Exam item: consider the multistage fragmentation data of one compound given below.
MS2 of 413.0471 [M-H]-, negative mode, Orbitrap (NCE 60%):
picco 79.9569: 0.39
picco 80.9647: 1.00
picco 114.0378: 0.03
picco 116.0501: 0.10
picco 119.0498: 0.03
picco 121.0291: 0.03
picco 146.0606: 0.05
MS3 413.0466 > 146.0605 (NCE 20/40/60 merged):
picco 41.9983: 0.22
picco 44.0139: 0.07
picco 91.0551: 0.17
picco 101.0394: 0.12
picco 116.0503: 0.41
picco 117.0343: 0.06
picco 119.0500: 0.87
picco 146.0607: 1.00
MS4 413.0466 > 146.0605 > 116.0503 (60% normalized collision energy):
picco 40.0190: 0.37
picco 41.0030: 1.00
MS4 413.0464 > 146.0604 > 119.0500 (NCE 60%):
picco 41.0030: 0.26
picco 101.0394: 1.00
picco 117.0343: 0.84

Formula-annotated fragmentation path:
C16H17N2O7S2- -(C7H9NO6S2)-> C9H8NO- -(CH2O)-> C8H6N-
C16H17N2O7S2- -(C7H9NO6S2)-> C9H8NO- -(CHN)-> C8H7O-
- Determine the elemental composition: C16H18N2O7S2
- Chemical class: Amino acids, peptides, and analogues
- Assigned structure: CC1(C)SC2C(NC(=O)C(c3ccccc3)S(=O)(=O)O)C(=O)N2C1C(=O)O
- Name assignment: Sulbenicillin
